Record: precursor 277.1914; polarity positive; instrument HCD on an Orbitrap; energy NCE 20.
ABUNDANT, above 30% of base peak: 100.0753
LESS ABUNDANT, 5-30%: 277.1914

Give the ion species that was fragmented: [M+H]+
How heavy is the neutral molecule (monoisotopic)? 276.1838
Molecular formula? C16H24N2O2
Class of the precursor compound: Organoheterocyclic compounds / Indoles and derivatives
What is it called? Molindone
Structure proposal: CCc1c(C)[nH]c2c1C(=O)C(CN1CCOCC1)CC2
